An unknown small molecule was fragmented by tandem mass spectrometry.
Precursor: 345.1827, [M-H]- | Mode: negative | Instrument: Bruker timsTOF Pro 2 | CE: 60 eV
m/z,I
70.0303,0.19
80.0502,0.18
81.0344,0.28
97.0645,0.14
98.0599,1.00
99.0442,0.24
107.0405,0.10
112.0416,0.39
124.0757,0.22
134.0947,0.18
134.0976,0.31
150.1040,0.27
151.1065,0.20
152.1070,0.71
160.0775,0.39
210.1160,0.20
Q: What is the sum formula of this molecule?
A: C19H26N2O4
Q: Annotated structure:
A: O=C(NC1(CO)CCOCC1)C1CCC(=O)N(Cc2ccccc2)C1
